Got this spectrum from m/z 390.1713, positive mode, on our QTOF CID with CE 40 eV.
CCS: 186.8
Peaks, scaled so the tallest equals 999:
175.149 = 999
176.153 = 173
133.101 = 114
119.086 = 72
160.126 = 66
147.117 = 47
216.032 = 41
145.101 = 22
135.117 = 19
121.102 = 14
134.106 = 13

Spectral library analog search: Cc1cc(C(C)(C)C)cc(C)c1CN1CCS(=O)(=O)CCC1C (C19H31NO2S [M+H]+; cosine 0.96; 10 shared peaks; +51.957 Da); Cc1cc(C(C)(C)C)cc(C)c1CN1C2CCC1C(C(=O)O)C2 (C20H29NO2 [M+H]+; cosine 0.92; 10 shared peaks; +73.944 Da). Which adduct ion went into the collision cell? [M+Na]+. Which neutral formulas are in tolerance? C9H25ClF3N9O (-0.5 ppm), C19H29NO4S (+1.0 ppm), C16H28ClF2N3O2 (-4.7 ppm), C14H27F2N5O2S (-8.9 ppm), C16H25N5O5 (-9.5 ppm); 47 CHNOPSFCl formulas within 10 ppm. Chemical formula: C19H29NO4S. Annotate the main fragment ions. 175.149 C13H19+; 160.126 C12H16+; 147.117 C11H15+; 133.101 C10H13+; 119.086 C9H11+. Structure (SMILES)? Cc1cc(C(C)(C)C)cc(C)c1COC(=O)CN1CCS(=O)(=O)CC1.
